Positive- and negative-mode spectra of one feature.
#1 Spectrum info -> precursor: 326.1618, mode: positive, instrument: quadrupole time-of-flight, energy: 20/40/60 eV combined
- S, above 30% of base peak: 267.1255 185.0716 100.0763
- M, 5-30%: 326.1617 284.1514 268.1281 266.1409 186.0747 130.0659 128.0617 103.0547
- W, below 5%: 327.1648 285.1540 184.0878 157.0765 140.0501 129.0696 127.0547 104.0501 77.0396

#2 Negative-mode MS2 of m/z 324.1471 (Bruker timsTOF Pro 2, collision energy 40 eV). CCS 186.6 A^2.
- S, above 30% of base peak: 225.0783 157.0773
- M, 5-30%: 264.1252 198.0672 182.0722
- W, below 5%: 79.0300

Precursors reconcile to 325.1545 from 326.1618 as [M+H]+; 325.1544 from 324.1471 as [M-H]-.
Question: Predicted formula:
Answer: C17H19N5O2
Question: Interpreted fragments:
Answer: from the [M+H]+ precursor, 284.1514 C15H18N5O+; 267.1255 C15H15N4O+; 266.1409 C15H16N5+; 140.0501 C10H6N+; 100.0763 C5H10NO+
Question: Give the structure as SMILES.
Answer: CC(=O)NC(C)(C)c1noc(-c2[nH]nc(-c3ccccc3)c2C)n1
